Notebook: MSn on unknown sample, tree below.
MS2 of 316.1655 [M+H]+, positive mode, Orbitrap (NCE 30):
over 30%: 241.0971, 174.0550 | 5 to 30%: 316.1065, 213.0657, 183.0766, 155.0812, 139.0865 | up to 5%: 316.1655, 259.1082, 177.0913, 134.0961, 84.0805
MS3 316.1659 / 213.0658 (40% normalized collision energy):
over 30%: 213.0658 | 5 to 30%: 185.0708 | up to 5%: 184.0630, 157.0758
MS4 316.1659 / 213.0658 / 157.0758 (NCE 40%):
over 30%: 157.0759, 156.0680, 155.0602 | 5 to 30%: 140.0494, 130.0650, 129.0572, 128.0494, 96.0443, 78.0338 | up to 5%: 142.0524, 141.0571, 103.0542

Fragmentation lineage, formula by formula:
C17H22N3O3+, minus C5H13NO gives C12H9N2O2+, minus C2O2 gives C10H9N2+
Anyone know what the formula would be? C17H21N3O3
Give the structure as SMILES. CCOc1ccc(Nc2ncccc2C(=O)NCC(C)O)cc1
